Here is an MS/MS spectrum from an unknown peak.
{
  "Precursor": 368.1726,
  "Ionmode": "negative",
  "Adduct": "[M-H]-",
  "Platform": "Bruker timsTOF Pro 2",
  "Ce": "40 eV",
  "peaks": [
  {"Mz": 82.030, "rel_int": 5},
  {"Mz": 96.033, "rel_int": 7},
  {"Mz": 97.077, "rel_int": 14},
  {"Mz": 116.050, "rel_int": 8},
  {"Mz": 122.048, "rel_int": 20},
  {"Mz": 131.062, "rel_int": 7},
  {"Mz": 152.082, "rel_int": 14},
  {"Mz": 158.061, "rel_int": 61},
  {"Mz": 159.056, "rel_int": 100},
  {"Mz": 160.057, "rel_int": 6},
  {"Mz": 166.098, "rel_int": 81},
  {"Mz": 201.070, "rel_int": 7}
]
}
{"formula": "C19H23N5O3", "smiles": "Cc1noc(C2CCN(C(=O)NC3CC(=O)N(c4ccccc4)C3)CC2)n1"}
